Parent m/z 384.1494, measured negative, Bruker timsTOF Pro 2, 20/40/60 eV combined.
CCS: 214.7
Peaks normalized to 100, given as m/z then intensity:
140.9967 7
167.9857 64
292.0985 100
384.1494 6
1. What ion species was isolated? [M-H]-
2. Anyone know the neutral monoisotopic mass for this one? 385.1557
3. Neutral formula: C21H24ClN3O2
4. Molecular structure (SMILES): O=C(CC1CC2CCC(C1)N2)Nc1ccc(OCc2cccnc2)c(Cl)c1
